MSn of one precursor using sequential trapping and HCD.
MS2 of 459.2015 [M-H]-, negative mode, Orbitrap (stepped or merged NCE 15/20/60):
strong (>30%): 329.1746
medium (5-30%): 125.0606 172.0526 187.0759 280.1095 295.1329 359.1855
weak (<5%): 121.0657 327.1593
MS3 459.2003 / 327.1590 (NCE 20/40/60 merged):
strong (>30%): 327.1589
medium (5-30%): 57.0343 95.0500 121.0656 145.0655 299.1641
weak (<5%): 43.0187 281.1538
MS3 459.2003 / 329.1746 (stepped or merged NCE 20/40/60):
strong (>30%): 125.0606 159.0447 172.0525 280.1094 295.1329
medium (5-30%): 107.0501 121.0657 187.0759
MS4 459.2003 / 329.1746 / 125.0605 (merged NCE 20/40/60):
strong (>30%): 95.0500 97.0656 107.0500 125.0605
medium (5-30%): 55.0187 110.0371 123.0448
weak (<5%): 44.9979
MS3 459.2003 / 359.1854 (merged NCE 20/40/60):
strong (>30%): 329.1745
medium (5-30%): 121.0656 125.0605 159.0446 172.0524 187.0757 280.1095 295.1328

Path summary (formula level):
C25H31O8-, minus C5H8O4 gives C20H23O4-
C25H31O8-, minus C5H6O4 gives C20H25O4-, minus C13H16O2 gives C7H9O2-
C25H31O8-, minus C4H4O3 gives C21H27O5-
Question: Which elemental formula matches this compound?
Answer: C25H32O8
Question: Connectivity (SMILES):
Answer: CC12C=CC(=O)C=C1CCC1C2C(O)CC2(C)C1CCC2(O)C(=O)COC(=O)CCC(=O)O
Question: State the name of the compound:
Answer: Prednisolone hemisuccinate
